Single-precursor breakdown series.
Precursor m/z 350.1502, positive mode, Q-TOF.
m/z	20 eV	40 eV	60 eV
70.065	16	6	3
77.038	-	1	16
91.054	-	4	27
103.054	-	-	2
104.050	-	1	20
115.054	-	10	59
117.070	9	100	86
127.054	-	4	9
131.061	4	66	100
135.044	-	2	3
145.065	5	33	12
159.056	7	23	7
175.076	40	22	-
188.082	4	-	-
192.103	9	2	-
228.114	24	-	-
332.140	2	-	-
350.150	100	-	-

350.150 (C20H20N3O3+) rules the low-energy spectrum, and 131.061 (C8H7N2+) rules the high-energy one.
Question: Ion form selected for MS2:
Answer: [M+H]+
Question: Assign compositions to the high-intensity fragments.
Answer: 228.114 C13H14N3O+, 175.076 C11H11O2+, 159.056 C9H7N2O+, 145.065 C10H9O+, 131.061 C8H7N2+, 117.070 C9H9+, 115.054 C9H7+, 104.050 C7H6N+
Question: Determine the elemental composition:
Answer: C20H19N3O3
Question: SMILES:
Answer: O=C(Cc1n[nH]c2ccccc12)N1CCCC1c1ccc2c(c1)OCO2
